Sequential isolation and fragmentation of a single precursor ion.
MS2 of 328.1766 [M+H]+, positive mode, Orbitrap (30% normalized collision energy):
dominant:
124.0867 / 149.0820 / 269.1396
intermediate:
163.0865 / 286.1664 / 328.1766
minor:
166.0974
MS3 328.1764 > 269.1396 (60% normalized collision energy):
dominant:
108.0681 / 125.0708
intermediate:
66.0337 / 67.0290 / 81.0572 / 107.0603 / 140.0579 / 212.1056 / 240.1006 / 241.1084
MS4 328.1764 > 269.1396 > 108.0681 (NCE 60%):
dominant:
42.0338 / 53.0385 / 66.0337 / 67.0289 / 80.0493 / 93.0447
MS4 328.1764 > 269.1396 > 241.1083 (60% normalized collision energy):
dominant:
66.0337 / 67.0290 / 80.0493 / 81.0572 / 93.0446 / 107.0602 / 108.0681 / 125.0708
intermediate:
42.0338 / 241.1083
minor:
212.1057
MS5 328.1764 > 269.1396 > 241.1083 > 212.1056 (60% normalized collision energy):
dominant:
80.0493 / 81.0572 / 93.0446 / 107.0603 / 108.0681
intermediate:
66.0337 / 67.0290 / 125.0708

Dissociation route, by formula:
C17H22N5O2+ -(C2H5NO)-> C15H17N4O+ -(C9H9N2O)-> C6H8N2+
C17H22N5O2+ -(C2H5NO)-> C15H17N4O+ -(C2H4)-> C13H13N4O+ -(CHO)-> C12H12N4+
Formula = C17H21N5O2
Smiles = CCOc1ccc(NC(=NC(C)=O)Nc2nc(C)cc(C)n2)cc1
